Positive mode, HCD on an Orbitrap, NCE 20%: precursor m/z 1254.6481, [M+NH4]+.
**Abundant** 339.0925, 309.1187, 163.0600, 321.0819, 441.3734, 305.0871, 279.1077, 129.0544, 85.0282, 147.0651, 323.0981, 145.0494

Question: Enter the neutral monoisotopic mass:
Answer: 1236.6139
Question: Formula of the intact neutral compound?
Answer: C59H96O27
Question: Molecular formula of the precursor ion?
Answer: C59H100NO27+
Question: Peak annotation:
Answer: 441.3734 C30H49O2+; 321.0819 C12H17O10+; 309.1187 C12H21O9+; 305.0871 C12H17O9+; 163.0600 C6H11O5+
Question: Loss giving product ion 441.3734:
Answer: C29H51NO25
Question: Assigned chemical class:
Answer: Lipids and lipid-like molecules > Prenol lipids > Terpene glycosides
Question: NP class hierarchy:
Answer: Terpenoids > Triterpenoids > Oleanane triterpenoids
Question: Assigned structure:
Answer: CC1OC(OC2C(OC3C(O)C(C(=O)O)OC(OC4CCC5(C)C(CCC6(C)C5CCC57OCC8(CCC(C)(C)CC85)C(O)CC67C)C4(C)C)C3OC3OC(CO)C(OC4OCC(O)C(O)C4O)C(O)C3O)OC(CO)C(O)C2O)C(O)C(O)C1O
Question: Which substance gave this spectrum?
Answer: Primulic acid 2
Question: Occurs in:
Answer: Primula veris
